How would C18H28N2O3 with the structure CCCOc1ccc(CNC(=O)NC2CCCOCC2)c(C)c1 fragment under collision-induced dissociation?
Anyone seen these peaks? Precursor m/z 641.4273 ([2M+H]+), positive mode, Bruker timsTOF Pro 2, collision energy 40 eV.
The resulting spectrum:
S >30%: 321.2180 [C18H29N2O3+] 171.1130 [C8H15N2O2+] 163.1121 [C11H15O+] 116.1076 [C6H14NO+] | M 5-30%: 121.0650 [C8H9O+] 99.0814 [C6H11O+] | W <5%: 81.0704 [C6H9+]
